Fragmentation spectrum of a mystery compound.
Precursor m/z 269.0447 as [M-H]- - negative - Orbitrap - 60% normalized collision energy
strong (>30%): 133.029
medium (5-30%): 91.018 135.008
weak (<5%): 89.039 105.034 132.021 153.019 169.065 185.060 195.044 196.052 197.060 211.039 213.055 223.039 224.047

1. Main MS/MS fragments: 135.008 C7H3O3-, 133.029 C8H5O2-, 91.018 C6H3O-
2. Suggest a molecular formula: C15H10O5
3. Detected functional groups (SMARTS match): ketone; phenol; benzene ring
4. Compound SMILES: c12cc(O)ccc1C(=O)C(=Cc1ccc(O)c(O)c1)O2
5. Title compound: Sulfuretin
